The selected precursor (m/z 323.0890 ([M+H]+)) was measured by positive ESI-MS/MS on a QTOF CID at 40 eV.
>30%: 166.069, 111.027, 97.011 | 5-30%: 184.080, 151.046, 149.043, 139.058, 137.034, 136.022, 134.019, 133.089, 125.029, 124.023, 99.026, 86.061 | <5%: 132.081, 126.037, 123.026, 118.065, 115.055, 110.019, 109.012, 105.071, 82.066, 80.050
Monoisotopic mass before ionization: 322.0810. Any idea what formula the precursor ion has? C15H19N2O2S2+. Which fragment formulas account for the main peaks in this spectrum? 184.080 C9H14NOS+; 166.069 C9H12NS+; 139.058 C8H11S+; 111.027 C6H7S+; 97.011 C5H5S+. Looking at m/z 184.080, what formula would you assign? C9H14NOS+. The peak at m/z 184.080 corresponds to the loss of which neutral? C6H5NOS. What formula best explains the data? C15H18N2O2S2. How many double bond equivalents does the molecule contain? 8. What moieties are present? urea, morpholine, thiophene. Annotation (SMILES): CC1CN(C(=O)NCc2ccsc2)CC(c2ccsc2)O1.
